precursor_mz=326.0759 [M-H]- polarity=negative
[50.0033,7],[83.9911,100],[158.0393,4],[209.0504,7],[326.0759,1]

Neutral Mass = 327.0824
Formula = C12H17N5O2S2
Precursor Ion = C12H16N5O2S2-
Fragments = 209.0504 C8H9N4OS-, 158.0393 C5H8N3OS-, 83.9911 C3H2NS-
Smiles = COCCc1nsc(NC(C)CNC(=O)c2ccsn2)n1
Instrument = Orbitrap ID-X
Collision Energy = NCE 30
